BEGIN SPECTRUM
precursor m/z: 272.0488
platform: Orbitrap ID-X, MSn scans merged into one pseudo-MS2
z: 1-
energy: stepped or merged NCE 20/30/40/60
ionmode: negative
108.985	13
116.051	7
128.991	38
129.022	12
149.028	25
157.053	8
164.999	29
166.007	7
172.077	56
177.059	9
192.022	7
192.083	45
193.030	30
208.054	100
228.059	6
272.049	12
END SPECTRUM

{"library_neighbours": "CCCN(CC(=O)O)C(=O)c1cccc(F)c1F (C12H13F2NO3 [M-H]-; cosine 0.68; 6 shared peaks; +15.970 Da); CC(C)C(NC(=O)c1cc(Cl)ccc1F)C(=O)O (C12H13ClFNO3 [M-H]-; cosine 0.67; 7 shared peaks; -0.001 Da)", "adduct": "[M-H]-", "formula": "C12H13ClFNO3", "fragments": "208.054 C11H11ClNO-; 193.030 C10H6FO3-; 192.083 C11H11FNO-; 172.077 C11H10NO-; 149.028 C8H4FNO-; 129.022 C8H3NO-; 128.991 C6H3ClF-; 108.985 C6H2Cl-", "smiles": "CCC(C(=O)O)N(C)C(=O)c1ccc(Cl)c(F)c1"}
